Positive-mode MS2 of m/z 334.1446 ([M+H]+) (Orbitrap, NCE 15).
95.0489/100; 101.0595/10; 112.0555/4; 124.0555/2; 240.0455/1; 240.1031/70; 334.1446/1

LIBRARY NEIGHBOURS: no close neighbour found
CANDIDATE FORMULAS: C18H20FNO4 (-0.9 ppm), C13H20F5NO3 (+3.0 ppm), C13H23F4NO2S (-3.7 ppm); 26 CHNOPSFCl formulas within 5 ppm
FORMULA: C18H20FNO4
FRAGMENTS: 240.1031 C12H15FNO3+; 112.0555 C6H7FN+; 101.0595 C5H9O2+; 95.0489 C6H7O+
GROUPS: amide; benzene ring; furan; aryl fluoride
SMILES: Cc1ccc(CN(C(=O)C2OCCOC2C)c2ccc(F)cc2)o1
